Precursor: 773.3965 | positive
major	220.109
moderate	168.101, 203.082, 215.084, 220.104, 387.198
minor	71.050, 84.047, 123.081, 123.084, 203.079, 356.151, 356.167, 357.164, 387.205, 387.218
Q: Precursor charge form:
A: [2M+H]+
Q: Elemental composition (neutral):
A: C20H26N4O4
Q: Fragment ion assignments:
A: 220.109 C11H14N3O2+, 203.082 C11H11N2O2+, 168.101 C9H14NO2+, 123.081 C8H11O+, 71.050 C4H7O+
Q: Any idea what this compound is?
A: 3-methyl-N-[6-oxo-2-(oxolan-2-yl)piperidin-3-yl]-6-(propan-2-yl)-[1,2]oxazolo[5,4-b]pyridine-4-carboxamide
Q: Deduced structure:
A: O=C(NC1CCC(=O)NC1C1CCCO1)c1cc(C(C)C)nc2onc(C)c12
Q: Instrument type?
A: Bruker timsTOF Pro 2
Q: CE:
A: 60 eV
Q: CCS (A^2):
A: 272.0
